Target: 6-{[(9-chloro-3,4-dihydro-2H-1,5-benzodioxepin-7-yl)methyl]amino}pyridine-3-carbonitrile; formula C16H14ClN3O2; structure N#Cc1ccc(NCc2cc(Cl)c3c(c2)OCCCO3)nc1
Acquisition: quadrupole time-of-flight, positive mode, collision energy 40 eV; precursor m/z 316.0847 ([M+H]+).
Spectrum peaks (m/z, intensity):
# m/z Intensität
169.006 100
197.037 56
132.056 29
157.006 20
133.065 17
105.070 13
Collision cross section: 176.5
